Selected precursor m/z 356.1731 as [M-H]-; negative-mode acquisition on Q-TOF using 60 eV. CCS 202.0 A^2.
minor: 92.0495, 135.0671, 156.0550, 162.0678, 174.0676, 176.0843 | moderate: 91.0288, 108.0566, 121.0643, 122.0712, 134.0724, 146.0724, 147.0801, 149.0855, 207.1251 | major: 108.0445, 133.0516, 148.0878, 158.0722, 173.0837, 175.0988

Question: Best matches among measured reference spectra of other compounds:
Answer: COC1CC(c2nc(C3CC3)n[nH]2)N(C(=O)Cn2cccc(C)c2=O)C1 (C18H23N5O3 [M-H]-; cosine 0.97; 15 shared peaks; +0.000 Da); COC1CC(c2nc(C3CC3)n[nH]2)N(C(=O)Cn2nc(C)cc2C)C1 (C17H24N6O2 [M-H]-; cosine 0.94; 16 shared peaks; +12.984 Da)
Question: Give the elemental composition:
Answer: C18H23N5O3
Question: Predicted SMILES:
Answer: COC1CC(c2nc(C3CC3)n[nH]2)N(C(=O)Cn2ccc(C)cc2=O)C1
